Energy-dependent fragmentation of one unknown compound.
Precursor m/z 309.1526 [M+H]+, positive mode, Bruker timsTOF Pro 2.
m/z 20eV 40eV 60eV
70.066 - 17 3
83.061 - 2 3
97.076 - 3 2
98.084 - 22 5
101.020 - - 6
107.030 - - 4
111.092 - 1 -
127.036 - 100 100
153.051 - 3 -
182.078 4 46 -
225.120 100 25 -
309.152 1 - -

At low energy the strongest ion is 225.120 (C12H15F2N2+), but at high energy 127.036 (C7H5F2+) outgrows it.
{"fragments": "225.120 C12H15F2N2+, 182.078 C10H10F2N+, 127.036 C7H5F2+, 98.084 C5H10N2+, 70.066 C4H8N+", "formula": "C15H18F2N4O", "smiles": "Cc1noc(C2CN(Cc3cccc(F)c3F)CCN2C)n1"}
